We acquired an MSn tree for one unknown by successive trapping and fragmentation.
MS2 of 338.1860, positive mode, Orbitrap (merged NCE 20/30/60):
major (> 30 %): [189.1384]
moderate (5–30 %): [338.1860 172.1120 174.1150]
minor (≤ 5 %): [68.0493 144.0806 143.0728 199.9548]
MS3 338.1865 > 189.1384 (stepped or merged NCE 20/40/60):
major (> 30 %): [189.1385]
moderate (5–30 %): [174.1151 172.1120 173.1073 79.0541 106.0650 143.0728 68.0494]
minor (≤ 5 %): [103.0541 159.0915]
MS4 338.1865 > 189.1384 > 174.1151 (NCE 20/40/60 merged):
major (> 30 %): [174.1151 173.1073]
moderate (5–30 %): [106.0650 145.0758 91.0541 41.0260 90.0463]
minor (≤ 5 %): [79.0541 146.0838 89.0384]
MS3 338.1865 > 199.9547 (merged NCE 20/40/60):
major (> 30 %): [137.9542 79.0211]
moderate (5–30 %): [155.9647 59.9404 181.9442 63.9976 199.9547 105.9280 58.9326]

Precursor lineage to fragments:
C20H24N3O2+ -(C8H7NO2)-> C12H17N2+ -(CH3)-> C11H14N2+
{"adduct": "[M+H]+", "formula": "C20H23N3O2", "smiles": "CCc1ccc(N(C(=O)Nc2ccccc2OC)C2=NCCC2)cc1", "name": "1-(3,4-dihydro-2H-pyrrol-5-yl)-1-(4-ethylphenyl)-3-(2-methoxyphenyl)urea"}
